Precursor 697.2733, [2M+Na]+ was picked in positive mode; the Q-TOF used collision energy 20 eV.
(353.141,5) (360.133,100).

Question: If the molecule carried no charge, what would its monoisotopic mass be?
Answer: 337.1426
Question: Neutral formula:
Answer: C19H19N3O3
Question: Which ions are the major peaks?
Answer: 360.133 C19H19N3NaO3+
Question: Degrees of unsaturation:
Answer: 12
